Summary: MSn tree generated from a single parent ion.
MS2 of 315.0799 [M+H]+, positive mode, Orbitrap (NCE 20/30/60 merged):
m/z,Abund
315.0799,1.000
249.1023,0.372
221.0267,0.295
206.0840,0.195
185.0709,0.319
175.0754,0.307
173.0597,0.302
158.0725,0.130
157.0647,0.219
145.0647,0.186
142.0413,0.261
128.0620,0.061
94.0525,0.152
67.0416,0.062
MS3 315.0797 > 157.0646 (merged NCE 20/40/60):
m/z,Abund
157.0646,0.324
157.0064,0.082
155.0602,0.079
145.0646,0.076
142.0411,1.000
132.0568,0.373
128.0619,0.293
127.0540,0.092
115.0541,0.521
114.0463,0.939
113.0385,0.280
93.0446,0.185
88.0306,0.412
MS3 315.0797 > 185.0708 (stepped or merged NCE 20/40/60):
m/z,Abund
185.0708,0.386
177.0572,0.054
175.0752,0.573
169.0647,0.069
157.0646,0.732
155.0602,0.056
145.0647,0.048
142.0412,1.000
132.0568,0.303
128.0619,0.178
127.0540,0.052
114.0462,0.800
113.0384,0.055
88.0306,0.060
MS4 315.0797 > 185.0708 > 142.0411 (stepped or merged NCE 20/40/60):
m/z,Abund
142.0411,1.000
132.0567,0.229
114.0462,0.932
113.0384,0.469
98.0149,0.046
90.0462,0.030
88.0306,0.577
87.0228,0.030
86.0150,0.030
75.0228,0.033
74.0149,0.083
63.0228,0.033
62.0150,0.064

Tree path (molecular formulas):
C16H15N2O3S+ -(C5H6N2O2S)-> C11H9O+
Best-fit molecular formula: C16H14N2O3S
Candidate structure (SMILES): COc1ccc2cc(S(=O)(=O)Nc3ccccn3)ccc2c1
